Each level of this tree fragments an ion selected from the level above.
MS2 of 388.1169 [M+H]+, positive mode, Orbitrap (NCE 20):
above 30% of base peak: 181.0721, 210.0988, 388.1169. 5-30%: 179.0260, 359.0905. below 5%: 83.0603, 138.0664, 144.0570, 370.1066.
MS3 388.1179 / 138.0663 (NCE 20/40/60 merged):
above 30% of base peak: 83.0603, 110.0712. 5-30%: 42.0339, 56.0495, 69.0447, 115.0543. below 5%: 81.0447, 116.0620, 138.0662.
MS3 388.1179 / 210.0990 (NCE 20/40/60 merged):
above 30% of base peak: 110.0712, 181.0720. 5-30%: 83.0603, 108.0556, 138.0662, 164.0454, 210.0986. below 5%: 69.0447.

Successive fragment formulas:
C18H19ClN5O3+, minus C12H11ClN2O2 gives C6H8N3O+
C18H19ClN5O3+, minus C10H7ClO gives C8H12N5O2+
Identify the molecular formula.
C18H18ClN5O3
SMILES:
Cn1ccnc1C1(CNC(=O)C2CC2c2ccc(Cl)cc2)NC(=O)NC1=O
